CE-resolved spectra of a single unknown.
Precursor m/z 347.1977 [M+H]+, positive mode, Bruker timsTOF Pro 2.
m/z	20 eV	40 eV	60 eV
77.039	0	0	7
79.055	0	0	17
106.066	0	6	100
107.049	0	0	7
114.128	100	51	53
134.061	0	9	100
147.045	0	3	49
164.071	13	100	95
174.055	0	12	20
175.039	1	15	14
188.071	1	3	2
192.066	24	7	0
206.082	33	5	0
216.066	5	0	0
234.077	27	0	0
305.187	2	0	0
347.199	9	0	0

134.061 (C8H8NO+) becomes the base peak at high energy, while 114.128 (C7H16N+) holds that role at low energy.
1. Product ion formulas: 234.077 C12H12NO4+, 206.082 C11H12NO3+, 192.066 C10H10NO3+, 175.039 C10H7O3+, 174.055 C10H8NO2+, 164.071 C9H10NO2+, 147.045 C9H7O2+, 134.061 C8H8NO+
2. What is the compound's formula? C19H26N2O4
3. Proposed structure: CC(=O)NC(Cc1ccc2c(c1)OCO2)C(=O)N1CCCCCCC1
